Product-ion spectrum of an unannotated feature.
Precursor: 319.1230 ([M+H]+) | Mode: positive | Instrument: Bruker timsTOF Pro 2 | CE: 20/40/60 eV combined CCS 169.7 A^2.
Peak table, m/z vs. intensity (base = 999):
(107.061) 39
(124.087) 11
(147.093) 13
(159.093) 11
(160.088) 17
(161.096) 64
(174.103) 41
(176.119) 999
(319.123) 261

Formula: C15H18N4O2S
Smiles: Cc1cnc(N2CCCC2c2nc(C(=O)O)c(C)s2)nc1C
